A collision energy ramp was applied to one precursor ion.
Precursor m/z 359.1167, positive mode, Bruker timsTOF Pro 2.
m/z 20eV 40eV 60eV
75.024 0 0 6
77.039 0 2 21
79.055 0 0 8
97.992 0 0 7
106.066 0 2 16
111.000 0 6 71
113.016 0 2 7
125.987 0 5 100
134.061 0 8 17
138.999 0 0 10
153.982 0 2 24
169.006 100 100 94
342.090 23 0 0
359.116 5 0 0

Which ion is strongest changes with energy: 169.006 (C8H6ClO2+) at the low end, 125.987 (C6H3ClO+) at the high end.
1. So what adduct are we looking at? [M+H]+
2. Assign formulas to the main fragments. 342.090 C19H17ClNO3+; 169.006 C8H6ClO2+; 153.982 C7H3ClO2+; 134.061 C8H8NO+; 125.987 C6H3ClO+; 111.000 C6H4Cl+; 106.066 C7H8N+; 77.039 C6H5+
3. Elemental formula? C19H19ClN2O3
4. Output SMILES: c1(C(N)=O)cccc(CN(C(=O)c2ccc(Cl)cc2OC)C2CC2)c1
